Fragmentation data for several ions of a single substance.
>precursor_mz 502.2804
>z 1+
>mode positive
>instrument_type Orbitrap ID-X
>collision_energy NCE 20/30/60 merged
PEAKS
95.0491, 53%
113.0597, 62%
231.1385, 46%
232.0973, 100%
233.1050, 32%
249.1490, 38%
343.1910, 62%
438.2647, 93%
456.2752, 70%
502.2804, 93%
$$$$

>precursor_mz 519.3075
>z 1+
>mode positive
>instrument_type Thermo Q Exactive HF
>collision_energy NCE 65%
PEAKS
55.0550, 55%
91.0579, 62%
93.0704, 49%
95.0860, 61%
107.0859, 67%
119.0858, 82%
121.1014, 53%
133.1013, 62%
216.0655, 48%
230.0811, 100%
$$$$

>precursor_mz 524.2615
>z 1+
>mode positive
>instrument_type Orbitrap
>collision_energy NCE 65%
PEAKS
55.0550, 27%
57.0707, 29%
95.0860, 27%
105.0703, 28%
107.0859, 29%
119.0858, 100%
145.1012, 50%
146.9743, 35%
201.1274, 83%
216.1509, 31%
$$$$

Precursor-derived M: 501.2731 from 502.2804 as [M+H]+, 501.2737 from 519.3075 as [M+NH4]+, 501.2723 from 524.2615 as [M+Na]+.
Best-fit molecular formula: C28H39NO7. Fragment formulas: from the [M+NH4]+ precursor, 230.0811 C13H12NO3+, 133.1013 C10H13+, 119.0858 C9H11+, 107.0859 C8H11+, 95.0860 C7H11+. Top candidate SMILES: CC(C)C(C(=O)O)N1Cc2c(cc(O)c3c2OC2(C3)C(C)CCC3C(C)(C)C(O)C(O)CC32C)C1=O. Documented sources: Stachybotrys chartarum.
